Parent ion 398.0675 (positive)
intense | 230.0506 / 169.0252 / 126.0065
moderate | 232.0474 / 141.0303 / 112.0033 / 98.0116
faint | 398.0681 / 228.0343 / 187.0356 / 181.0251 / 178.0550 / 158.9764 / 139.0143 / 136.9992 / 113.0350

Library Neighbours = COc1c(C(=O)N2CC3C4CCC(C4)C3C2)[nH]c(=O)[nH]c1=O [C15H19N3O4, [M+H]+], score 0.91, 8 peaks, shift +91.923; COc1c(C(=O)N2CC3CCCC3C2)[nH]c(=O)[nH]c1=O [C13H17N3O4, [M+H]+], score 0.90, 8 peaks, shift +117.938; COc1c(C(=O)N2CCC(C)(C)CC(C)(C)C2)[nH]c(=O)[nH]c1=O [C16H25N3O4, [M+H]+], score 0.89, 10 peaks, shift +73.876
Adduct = [M+H]+
Neutral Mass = 397.0596
Candidate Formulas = C17H17Cl2N3O4 (+1.5 ppm), C12H19N3O8S2 (-2.9 ppm), C11H14F6N3O4P (-6.0 ppm), C22H17Cl2NO2 (-8.6 ppm), C10H22ClFN3O6PS (-9.4 ppm); 193 CHNOPSFCl formulas within 10 ppm
Formula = C17H17Cl2N3O4
Precursor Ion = C17H18Cl2N3O4+
Fragments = 230.0506 C11H14Cl2N+, 228.0343 C11H12Cl2N+, 169.0252 C6H5N2O4+, 141.0303 C5H5N2O3+, 112.0033 C4H2NO3+
Smiles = c1(Cl)cccc(Cl)c1C1CCN(C(=O)c2[nH]c(=O)[nH]c(=O)c2OC)CC1
Instrument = Bruker timsTOF Pro 2
Collision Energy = 40 eV
Ccs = 189.9
